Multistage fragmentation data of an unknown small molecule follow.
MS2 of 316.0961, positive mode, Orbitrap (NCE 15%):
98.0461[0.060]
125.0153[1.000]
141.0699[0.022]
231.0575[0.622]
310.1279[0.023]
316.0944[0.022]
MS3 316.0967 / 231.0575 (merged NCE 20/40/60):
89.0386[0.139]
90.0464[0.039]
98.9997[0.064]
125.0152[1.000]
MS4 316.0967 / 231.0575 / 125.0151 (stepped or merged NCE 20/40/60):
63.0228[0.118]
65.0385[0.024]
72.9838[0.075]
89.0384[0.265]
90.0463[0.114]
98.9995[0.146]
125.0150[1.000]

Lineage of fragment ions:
C15H15ClN5O+, minus CH3N5 gives C14H12ClO+, minus C7H6O gives C7H6Cl+
Adduct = [M+H]+
Formula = C15H14ClN5O
Smiles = Clc1ccc(COc2ccc(CNc3nn[nH]n3)cc2)cc1
